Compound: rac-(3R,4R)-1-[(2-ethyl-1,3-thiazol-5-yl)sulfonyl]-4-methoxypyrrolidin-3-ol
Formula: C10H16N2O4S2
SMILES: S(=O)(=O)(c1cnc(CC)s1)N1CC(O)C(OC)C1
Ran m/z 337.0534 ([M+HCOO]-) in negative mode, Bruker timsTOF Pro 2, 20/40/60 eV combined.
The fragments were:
major [above 30% of base peak] | 180.0333	291.0473
moderate [5-30%] | 82.0292	110.0052	112.9882	114.0571	116.0723	176.9897
CCS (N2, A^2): 167.4
